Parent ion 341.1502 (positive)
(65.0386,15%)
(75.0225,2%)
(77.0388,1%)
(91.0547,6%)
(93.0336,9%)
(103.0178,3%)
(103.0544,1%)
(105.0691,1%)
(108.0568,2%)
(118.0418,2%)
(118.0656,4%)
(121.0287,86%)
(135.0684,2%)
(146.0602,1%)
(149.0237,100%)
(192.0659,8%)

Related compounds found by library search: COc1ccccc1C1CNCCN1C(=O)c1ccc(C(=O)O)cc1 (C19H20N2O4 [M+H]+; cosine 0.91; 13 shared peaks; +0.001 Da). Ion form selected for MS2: [M+H]+. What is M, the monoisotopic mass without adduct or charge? 340.1423. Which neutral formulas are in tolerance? C19H26ClFS (+0.4 ppm), C19H20N2O4 (+1.8 ppm), C17H22F2N2OS (+2.4 ppm), C18H25ClO4 (-3.6 ppm), C15H16N8O2 (+9.7 ppm); 60 CHNOPSFCl formulas within 10 ppm. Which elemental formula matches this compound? C19H20N2O4. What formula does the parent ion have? C19H21N2O4+. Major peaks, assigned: 192.0659 C10H10NO3+; 149.0237 C8H5O3+; 121.0287 C7H5O2+; 118.0656 C8H8N+; 103.0178 C7H3O+; 93.0336 C6H5O+; 91.0547 C7H7+; 65.0386 C5H5+. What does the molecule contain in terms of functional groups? carboxylic acid; amide; methoxy; secondary amine; benzene ring; piperazine. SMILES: c1ccc(C(=O)O)cc1C(=O)N1CCNCC1c1ccccc1OC. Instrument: Bruker timsTOF Pro 2. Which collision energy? 60 eV. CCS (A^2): 183.3.
